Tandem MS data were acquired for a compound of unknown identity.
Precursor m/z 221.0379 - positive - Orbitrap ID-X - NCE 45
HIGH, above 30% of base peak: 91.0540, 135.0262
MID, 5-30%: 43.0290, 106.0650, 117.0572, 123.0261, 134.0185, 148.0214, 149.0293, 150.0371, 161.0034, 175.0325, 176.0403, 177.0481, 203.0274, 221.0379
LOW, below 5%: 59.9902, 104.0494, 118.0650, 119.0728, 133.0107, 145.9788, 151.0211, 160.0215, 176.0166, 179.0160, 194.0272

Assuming [M+H]+, what neutral mass results? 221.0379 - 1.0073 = 220.0306 Da.
Formula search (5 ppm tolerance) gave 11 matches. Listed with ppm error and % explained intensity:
C10H8N2O2S -0.1 ppm, 95%
C9H10ClFO3 +1.7 ppm, 30%
C7H6F2N2O4 +4.8 ppm, 30%
Fragment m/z 160.0215 (C9H6NS+) is derivable from C10H8N2O2S only; C9H10ClFO3 lacks the atoms for it.
The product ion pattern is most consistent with C10H8N2O2S (mass error -0.1 ppm, RDBE 8).
Peak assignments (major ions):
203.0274 C10H7N2OS+, loss of water (H2O)
177.0481 C9H9N2S+, loss of carbon dioxide (CO2)
176.0403 C9H8N2S+, loss of CHO2
175.0325 C9H7N2S+, loss of formic acid (or H2O + CO) (CH2O2)
160.0215 C9H6NS+, loss of CH3NO2
Assign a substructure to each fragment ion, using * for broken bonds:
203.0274 *C(=O)c1ccc(-c2csc(N)n2)cc1
177.0481 *c1ccc(-c2csc(N)n2)cc1
176.0403 *c1ccc(-c2csc(N)n2)cc1
175.0325 *c1ccc(-c2csc(N)n2)cc1
Taken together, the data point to Nc1nc(-c2ccc(C(=O)O)cc2)cs1 (C10H8N2O2S).
